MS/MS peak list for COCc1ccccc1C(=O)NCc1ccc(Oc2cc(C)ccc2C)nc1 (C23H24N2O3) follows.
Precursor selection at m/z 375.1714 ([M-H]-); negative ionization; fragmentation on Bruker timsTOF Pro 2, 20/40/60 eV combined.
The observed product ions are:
STRONG, 30-100% | 131.038 [C8H5NO-] 212.107 [C14H14NO-] 343.144 [C22H19N2O2-] 375.171 [C23H23N2O3-]
MEDIUM, 5-30% | 107.038 [C6H5NO-] 121.065 [C8H9O-] 144.044 [C9H6NO-]
WEAK, 0-5% | 344.152 [C22H20N2O2-]
CCS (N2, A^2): 205.3
